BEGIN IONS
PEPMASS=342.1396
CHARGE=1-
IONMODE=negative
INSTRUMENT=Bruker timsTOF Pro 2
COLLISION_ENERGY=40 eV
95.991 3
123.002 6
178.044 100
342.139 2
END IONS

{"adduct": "[M-H]-", "formula": "C17H21N5OS", "smiles": "CCc1nc(NCC2CCOC2c2ccnn2C)c2ccsc2n1"}
